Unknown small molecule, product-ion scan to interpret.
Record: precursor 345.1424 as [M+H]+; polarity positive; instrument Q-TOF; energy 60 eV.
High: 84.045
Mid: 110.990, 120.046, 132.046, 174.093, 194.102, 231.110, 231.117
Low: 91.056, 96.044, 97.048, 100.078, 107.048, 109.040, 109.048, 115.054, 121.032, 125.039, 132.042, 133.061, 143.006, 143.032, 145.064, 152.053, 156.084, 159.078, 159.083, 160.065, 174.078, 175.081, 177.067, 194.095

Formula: C16H19F3N2O3
Smiles: c1ccc(OC(CC)CNC(=O)C2CCC(=O)N2)c(C(F)(F)F)c1
